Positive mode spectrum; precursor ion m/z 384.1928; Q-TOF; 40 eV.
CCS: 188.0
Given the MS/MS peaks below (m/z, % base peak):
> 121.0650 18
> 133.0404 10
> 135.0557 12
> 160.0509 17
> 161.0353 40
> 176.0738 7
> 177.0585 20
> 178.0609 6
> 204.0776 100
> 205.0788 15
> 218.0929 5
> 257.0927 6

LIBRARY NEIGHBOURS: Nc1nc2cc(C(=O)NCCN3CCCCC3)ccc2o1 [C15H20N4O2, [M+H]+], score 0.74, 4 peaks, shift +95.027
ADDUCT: [M+H]+
NEUTRAL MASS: 383.1845
CANDIDATE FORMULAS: C12H27FN7O4P (+2.4 ppm), C21H25N3O4 (+2.7 ppm), C19H24F3N3O2 (+9.0 ppm); 66 CHNOPSFCl formulas within 10 ppm
FORMULA: C21H25N3O4
SMILES: CCc1ccc(C2COCCN2C(=O)c2cc(C)nc3onc(C(C)C)c23)o1
NAME: 3-(5-ethylfuran-2-yl)-4-[6-methyl-3-(propan-2-yl)-[1,2]oxazolo[5,4-b]pyridine-4-carbonyl]morpholine
